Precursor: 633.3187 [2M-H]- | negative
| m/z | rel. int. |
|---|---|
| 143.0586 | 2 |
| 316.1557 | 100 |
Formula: C18H23NO4
Fragments: 316.1557 C18H22NO4-
Groups: carboxylic acid; amide; alcohol; benzene ring; piperidine
Name: 4-hydroxy-1-(1-methyl-1,2,3,4-tetrahydronaphthalene-1-carbonyl)piperidine-4-carboxylic acid
Smiles: CC1(C(=O)N2CCC(O)(C(=O)O)CC2)CCCc2ccccc21
Instrument: Bruker timsTOF Pro 2
Collision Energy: stepped 20/40/60 eV
Ccs: 250.6
